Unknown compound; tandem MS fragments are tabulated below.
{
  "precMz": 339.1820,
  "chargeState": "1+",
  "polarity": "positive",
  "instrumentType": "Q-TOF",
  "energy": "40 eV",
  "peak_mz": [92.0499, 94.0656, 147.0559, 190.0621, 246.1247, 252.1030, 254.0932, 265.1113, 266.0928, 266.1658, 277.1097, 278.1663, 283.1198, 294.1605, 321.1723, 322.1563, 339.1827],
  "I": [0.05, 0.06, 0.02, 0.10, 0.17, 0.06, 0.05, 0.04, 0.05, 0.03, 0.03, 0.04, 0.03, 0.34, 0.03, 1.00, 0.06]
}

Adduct [M+H]+ -> M = 339.1820 - 1.0073 = 338.1747 Da
10 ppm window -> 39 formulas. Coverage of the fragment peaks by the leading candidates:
C10H24FN8O2P +1.0 ppm, 80%
C19H22N4O2 +1.3 ppm, 96%
C11H23F5N4O2 +1.8 ppm, 84%
C9H20F2N10O2 +2.5 ppm, 91%
C11H26N6O4S +3.3 ppm, 79%
Most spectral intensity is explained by C19H22N4O2; it sits at +1.3 ppm with RDBE 11.
Taking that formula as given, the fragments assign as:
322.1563 C19H20N3O2+, loss of ammonia (H3N)
294.1605 C18H20N3O+, loss of formamide (or NH3 + CO) (CH3NO)
266.0928 C15H12N3O2+, loss of C4H11N
246.1247 C13H16N3O2+, loss of C6H7N
190.0621 C9H8N3O2+, loss of C10H15N
94.0656 C6H8N+, loss of C13H15N3O2
92.0499 C6H6N+, loss of C13H17N3O2
The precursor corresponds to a C19H22N4O2 species with structure Cc1cccc(C(=O)Nc2ccc(C(N)=O)c(N3CCCCC3)c2)n1.
